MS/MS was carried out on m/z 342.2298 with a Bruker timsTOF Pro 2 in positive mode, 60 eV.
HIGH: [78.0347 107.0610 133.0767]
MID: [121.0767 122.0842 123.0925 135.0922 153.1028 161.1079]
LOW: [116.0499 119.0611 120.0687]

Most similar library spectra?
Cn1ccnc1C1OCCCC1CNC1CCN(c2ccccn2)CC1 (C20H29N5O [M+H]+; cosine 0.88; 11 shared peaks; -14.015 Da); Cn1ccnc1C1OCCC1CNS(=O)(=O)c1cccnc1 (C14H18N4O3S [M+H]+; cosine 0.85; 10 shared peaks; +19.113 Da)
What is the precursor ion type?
[M+H]+
Formula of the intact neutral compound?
C19H27N5O
Label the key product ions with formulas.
133.0767 C8H9N2+, 122.0842 C7H10N2+, 121.0767 C7H9N2+, 107.0610 C6H7N2+, 78.0347 C5H4N+
Which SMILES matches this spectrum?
Cn1ccnc1C1OCCC1CNC1CCN(c2ccccn2)CC1
